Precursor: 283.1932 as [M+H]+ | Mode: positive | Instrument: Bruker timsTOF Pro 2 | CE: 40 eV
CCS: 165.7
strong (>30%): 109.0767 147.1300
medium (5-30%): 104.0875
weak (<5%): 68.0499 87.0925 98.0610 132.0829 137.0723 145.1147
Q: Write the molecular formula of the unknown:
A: C14H23FN4O
Q: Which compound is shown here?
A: 2-(3,5-dimethyl-1H-pyrazol-4-yl)-1-[4-(3-fluoropropyl)piperazin-1-yl]ethan-1-one
Q: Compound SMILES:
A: N1(C(=O)Cc2c(C)n[nH]c2C)CCN(CCCF)CC1
